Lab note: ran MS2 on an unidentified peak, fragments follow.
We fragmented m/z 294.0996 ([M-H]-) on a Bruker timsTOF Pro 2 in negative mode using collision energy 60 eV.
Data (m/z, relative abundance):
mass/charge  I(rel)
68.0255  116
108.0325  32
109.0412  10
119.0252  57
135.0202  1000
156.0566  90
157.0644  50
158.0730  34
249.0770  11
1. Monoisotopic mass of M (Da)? 295.1069
2. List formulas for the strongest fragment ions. 156.0566 C9H6N3-; 135.0202 C6H3N2O2-; 68.0255 C2H2N3-
3. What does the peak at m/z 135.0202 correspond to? C6H3N2O2-
4. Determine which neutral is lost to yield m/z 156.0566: C6H6N2O2
5. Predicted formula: C15H13N5O2
6. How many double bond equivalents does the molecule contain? 12
7. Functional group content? amide; phenol; benzene ring; pyridine
8. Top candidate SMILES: Cc1cc(C(=O)Nc2cnccc2O)ccc1-n1cncn1
